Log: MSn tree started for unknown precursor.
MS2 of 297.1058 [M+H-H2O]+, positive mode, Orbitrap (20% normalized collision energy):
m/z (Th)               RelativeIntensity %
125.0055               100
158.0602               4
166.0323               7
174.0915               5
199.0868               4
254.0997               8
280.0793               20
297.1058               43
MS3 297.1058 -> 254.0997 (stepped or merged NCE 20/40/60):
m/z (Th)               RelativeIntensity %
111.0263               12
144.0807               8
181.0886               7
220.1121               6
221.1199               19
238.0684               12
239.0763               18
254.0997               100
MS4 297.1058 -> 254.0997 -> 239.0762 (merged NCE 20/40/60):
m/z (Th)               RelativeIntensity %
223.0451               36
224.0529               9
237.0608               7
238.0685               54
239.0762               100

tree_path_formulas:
C17H17N2OS+ -(CHNO)-> C16H16NS+ -(CH3)-> C15H13NS+
Q: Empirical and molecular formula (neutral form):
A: C17H18N2O2S
Q: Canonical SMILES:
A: C(O)(CNC(=O)c1cc(C)cs1)c1cn(C)c2ccccc12
